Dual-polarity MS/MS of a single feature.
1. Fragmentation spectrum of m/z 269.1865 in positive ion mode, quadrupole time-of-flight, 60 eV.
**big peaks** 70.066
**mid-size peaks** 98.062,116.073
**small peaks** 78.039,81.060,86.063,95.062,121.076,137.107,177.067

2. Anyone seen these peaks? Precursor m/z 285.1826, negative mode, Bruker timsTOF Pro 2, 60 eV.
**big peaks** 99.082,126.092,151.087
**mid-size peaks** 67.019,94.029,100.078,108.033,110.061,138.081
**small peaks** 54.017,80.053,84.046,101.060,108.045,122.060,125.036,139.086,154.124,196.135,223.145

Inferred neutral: 286.1898 from 269.1865 as [M+H-H2O]+, 286.1899 from 285.1826 as [M-H]-
1. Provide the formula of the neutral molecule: C14H26N2O4
2. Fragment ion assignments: from the [M-H]- precursor, 151.087 C8H11N2O-, 126.092 C7H12NO-, 100.078 C5H10NO-, 99.082 C6H11O-, 67.019 C4H3O-
3. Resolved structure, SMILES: CC(O)C(CO)NC(=O)C1CCCN1C(=O)C(C)(C)C
